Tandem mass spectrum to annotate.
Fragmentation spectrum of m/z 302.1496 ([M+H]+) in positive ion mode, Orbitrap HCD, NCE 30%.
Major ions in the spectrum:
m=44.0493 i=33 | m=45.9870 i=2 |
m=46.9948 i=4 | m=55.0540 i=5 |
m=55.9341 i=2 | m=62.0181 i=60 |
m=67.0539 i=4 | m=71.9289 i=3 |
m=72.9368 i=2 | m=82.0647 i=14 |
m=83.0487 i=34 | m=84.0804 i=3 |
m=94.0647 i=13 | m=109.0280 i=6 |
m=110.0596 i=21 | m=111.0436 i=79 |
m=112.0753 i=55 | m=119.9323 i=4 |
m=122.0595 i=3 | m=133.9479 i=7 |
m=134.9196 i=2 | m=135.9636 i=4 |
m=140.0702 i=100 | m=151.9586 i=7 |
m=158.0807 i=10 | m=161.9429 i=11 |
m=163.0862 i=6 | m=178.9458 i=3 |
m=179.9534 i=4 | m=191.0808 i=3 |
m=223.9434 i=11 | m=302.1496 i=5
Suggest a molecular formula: C16H19N3O3
Structure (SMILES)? CCOc1ccc(-c2noc(C34CNCC3COC4)n2)cc1
